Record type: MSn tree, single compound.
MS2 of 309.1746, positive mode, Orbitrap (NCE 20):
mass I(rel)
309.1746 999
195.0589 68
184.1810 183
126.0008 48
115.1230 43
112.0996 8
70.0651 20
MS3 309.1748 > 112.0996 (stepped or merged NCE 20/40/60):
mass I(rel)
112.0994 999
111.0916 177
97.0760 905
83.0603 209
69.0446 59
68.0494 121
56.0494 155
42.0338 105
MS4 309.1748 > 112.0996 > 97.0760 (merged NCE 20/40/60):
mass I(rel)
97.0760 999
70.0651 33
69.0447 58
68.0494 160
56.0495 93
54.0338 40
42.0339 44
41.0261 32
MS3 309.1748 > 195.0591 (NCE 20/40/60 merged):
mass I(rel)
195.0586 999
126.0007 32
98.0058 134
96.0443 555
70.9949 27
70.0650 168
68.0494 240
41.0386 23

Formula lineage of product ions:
C15H25N4OS+ -(C9H13N2OS)-> C6H12N2+ -(CH3)-> C5H9N2+
C15H25N4OS+ -(C6H14N2)-> C9H11N2OS+
Identify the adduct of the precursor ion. [M+H]+
Suggest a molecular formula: C15H24N4OS
Any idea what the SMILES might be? CCN1CCN(C2CCN(C(=O)Cc3cncs3)C2)CC1
Name: 1-[3-(4-ethylpiperazin-1-yl)pyrrolidin-1-yl]-2-(1,3-thiazol-5-yl)ethan-1-one
